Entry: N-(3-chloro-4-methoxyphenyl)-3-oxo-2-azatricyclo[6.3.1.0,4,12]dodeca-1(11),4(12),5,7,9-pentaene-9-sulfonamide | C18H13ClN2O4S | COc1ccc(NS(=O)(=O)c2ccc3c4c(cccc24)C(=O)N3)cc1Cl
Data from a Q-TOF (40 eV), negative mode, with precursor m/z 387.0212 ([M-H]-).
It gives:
mz: 168.046, ab: 81 | mz: 184.041, ab: 10 | mz: 232.008, ab: 100 | mz: 371.998, ab: 13
Collision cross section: 186.2
